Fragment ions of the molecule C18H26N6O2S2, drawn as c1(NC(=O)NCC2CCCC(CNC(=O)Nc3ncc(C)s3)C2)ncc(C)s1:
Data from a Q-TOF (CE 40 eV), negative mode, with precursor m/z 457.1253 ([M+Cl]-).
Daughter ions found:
{"mz_values": [307.127,307.123,307.119,282.149,281.149,113.019],
 "intensity_values": [16,4,18,9,7,100]}
Ion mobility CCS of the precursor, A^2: 216.5
